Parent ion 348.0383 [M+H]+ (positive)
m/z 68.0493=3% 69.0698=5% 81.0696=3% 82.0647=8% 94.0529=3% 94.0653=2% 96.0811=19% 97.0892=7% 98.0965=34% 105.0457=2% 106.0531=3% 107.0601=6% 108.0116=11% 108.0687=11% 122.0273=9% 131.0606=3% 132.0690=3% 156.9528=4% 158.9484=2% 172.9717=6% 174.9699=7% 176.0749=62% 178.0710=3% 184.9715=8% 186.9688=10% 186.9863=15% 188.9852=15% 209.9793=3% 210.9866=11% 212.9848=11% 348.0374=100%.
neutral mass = 347.0303
formula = C12H18BrN3O2S
name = 5-bromo-N-[(1-methanesulfonylpiperidin-4-yl)methyl]pyridin-3-amine
smiles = CS(=O)(=O)N1CCC(CNc2cncc(Br)c2)CC1
instrument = Bruker timsTOF Pro 2
collision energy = stepped 20/40/60 eV
ccs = 166.8
